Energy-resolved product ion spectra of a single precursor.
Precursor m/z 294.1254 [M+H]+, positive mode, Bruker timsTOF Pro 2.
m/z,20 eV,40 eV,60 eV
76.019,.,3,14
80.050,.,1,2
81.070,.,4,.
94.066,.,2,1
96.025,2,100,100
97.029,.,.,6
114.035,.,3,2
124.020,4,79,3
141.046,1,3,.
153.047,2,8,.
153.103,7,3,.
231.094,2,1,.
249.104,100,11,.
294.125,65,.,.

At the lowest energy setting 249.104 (C13H14FN2O2+) is the base peak; at the highest, 96.025 (C5H3FN+) is.
1. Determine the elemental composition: C14H16FN3O3
2. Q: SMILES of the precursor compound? NC(=O)C12CCOCC1CN(C(=O)c1ccc(F)cn1)C2
3. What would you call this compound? (3aR,7aR)-2-(5-fluoropyridine-2-carbonyl)-octahydropyrano[3,4-c]pyrrole-7a-carboxamide
